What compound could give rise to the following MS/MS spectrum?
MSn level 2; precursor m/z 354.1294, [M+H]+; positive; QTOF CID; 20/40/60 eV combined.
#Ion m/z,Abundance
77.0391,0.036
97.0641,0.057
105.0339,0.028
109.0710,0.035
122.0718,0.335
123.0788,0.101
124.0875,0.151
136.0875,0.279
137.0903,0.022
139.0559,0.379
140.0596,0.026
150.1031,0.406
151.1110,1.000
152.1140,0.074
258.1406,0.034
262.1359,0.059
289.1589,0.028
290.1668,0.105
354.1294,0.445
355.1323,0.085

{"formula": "C16H20FN3O3S", "smiles": "COc1ccc(CS(=O)(=O)Cc2nnc(C3CCC3)n2C)cc1F"}
